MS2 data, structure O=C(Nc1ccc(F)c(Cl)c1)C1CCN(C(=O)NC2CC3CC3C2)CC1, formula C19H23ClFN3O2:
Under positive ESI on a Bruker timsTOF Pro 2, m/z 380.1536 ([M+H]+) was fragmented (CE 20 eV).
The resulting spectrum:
+++, 30-100%: 283.0651	380.1542	112.0760	257.0857
++, 5-30%: 300.0917	81.0700
+, 0-5%: 255.0700	84.0809	155.0819
CCS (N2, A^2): 190.5
